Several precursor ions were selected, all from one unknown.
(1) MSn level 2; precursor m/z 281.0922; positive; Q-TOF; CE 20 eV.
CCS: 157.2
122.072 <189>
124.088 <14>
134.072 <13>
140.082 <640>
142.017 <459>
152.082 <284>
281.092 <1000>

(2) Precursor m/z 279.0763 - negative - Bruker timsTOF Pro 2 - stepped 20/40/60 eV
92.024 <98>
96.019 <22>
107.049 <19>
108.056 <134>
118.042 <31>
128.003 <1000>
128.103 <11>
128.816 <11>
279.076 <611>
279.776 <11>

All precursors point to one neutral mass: 280.0849 from 281.0922 as [M+H]+; 280.0836 from 279.0763 as [M-H]-.
1. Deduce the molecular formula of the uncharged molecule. C11H13ClN6O
2. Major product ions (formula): from the [M-H]- precursor, 128.003 C4H3ClN3-; 118.042 C6H4N3-; 108.056 C5H6N3-; 92.024 C4H2N3-
3. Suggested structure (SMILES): Clc1cnc(NCC2CCOC2c2ncn[nH]2)nc1
4. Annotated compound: 5-chloro-N-{[(2S,3S)-2-(1H-1,2,4-triazol-5-yl)oxolan-3-yl]methyl}pyrimidin-2-amine
